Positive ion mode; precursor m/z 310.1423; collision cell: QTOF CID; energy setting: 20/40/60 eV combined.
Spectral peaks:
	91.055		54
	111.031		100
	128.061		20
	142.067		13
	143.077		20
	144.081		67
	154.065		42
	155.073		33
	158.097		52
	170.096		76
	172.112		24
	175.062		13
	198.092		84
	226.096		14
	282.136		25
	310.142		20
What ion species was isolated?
[M+H]+
Which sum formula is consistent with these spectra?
C15H15N7O
Structural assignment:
Cc1ccc(-n2nnc(C(=O)Nc3nnc[nH]3)c2C2CC2)cc1
Proper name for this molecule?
5-cyclopropyl-1-(4-methylphenyl)-N-(4H-1,2,4-triazol-3-yl)-1H-1,2,3-triazole-4-carboxamide
